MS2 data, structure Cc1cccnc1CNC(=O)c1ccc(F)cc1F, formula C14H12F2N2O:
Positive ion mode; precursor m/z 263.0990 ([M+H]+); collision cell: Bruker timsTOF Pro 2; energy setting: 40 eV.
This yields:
mz,intensity,formula
77.039,7,C6H5+
79.055,9,
106.066,40,C7H8N+
113.020,19,C6H3F2+
141.015,100,C7H3F2O+
Collision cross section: 155.2
